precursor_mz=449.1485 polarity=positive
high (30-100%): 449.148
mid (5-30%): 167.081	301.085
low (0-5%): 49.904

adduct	[M+H]+
candidate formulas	C23H21ClN6O2 (-0.5 ppm), C16H29FO11S (-0.5 ppm), C20H22ClFN6O3 (-3.1 ppm), C14H30Cl2N6O4S (-3.1 ppm), C24H24N4OS2 (+4.6 ppm); 135 CHNOPSFCl formulas within 5 ppm
formula	C23H21ClN6O2
precursor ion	C23H22ClN6O2+
fragments	301.085 C15H14ClN4O+
smiles	O=C(c1n[nH]c2c1CCCC2)N1CCc2c(nc3cc(-c4ccccc4Cl)[nH]n3c2=O)C1
instrument	Orbitrap ID-X
collision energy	20% (normalized)
